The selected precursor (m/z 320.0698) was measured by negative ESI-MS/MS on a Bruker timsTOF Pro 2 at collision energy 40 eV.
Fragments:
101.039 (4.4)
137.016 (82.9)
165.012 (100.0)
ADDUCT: [M-H]-
CANDIDATE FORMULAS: C16H16ClNO4 (+0.9 ppm), C10H21Cl2NO6 (+7.7 ppm), C11H22ClF2NOS2 (-8.9 ppm), C11H13F6NO3 (-9.0 ppm); 75 CHNOPSFCl formulas within 10 ppm
FORMULA: C16H16ClNO4
SMILES: Cc1c(C(=O)N2CCC(C)(C(=O)O)C2)oc2c(Cl)cccc12
